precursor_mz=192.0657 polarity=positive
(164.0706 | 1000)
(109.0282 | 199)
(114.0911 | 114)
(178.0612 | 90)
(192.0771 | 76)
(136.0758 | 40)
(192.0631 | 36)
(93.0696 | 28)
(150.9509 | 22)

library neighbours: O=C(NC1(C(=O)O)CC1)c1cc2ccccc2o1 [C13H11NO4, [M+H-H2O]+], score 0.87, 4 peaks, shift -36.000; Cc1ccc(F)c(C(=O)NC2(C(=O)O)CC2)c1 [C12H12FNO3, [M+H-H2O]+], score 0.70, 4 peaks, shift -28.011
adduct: [M+H-H2O]+
candidate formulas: C10H11NO4 (+0.9 ppm), C8H13F2NOS (+1.9 ppm), C5H12ClN5O2 (+5.0 ppm); 4 CHNOPSFCl formulas within 5 ppm
formula: C10H11NO4
instrument: Orbitrap ID-X
collision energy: NCE 20%
